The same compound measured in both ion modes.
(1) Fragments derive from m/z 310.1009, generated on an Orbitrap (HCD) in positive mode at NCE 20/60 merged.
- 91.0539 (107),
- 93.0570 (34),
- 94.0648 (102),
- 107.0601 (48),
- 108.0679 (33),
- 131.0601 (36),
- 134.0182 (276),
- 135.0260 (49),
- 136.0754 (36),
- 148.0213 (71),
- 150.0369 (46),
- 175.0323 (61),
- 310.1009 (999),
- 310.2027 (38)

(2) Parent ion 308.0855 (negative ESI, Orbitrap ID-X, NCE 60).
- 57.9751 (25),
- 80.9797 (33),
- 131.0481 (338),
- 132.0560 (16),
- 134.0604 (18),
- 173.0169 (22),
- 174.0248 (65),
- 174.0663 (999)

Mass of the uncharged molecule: 309.0936 from 310.1009 as [M+H]+, 309.0928 from 308.0855 as [M-H]-.
1. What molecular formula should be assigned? C17H15N3OS
2. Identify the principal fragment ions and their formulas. from the [M-H]- precursor, 174.0248 C9H6N2S-
3. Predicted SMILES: CC(=O)Nc1ccc(Nc2nc(-c3ccccc3)cs2)cc1
